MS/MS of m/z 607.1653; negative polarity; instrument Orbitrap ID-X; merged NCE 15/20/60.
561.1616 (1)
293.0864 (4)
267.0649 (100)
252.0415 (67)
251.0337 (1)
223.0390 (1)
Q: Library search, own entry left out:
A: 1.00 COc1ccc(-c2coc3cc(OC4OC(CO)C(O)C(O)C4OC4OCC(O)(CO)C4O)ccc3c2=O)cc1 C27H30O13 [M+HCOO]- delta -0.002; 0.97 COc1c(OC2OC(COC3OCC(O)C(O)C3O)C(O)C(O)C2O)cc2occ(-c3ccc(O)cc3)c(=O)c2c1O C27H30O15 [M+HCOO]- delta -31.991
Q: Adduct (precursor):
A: [M+HCOO]-
Q: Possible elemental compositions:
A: C18H36Cl2N8O4S2 (-1.2 ppm), C27H30O13 (-2.7 ppm), C24H32F6O4S2 (+4.4 ppm), C13H31F4N10O4PS2 (+4.6 ppm), C16H28F6N6O7S (+4.7 ppm); 351 CHNOPSFCl formulas within 5 ppm
Q: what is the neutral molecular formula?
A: C27H30O13
Q: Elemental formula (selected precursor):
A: C28H31O15-
Q: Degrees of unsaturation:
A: 13
Q: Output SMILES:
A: COc1ccc(-c2coc3cc(OC4OC(COC5OCC(O)(CO)C5O)C(O)C(O)C4O)ccc3c2=O)cc1
Q: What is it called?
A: 4'-Methoxy-7-[6-O-D-apio-beta-D-furanosyl-beta-D-glucopyranosyloxy]isoflavone
Q: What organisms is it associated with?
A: Glycosmis pentaphylla
